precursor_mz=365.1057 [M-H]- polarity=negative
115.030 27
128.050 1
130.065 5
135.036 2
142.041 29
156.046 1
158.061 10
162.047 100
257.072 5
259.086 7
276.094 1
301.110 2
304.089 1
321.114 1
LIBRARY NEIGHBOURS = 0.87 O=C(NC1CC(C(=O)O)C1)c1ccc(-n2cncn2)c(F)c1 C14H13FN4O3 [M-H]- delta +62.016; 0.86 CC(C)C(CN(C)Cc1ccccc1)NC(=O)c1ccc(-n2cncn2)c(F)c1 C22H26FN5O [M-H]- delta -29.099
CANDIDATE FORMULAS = C19H15FN4O3 (+0.4 ppm), C12H23N4O5PS (+0.8 ppm), C16H24F2O3S2 (-1.4 ppm), C12H25Cl2FN2O5 (+1.4 ppm), C13H19F5O6 (+7.6 ppm); 118 CHNOPSFCl formulas within 10 ppm
FORMULA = C19H15FN4O3
FRAGMENTS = 162.047 C8H5FN3-, 158.061 C10H8NO-, 142.041 C8H4N3-, 130.065 C9H8N-
RDBE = 14
SMILES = O=C(O)C1Cc2ccccc2CN1C(=O)c1ccc(-n2cncn2)c(F)c1
INSTRUMENT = Bruker timsTOF Pro 2
COLLISION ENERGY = 40 eV
CCS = 203.2
